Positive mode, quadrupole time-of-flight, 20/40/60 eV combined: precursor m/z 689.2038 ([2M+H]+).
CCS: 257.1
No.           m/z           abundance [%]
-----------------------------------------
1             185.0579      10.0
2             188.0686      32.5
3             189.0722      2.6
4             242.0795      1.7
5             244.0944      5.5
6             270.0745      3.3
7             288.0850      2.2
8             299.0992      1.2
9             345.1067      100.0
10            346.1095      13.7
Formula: C15H15F3N2O4
Rdbe: 8
Groups: carboxylic acid; amide; lactam; benzene ring; trifluoromethyl
Smiles: CN1C(=O)CC(C(=O)NCC(=O)O)C1c1ccc(C(F)(F)F)cc1
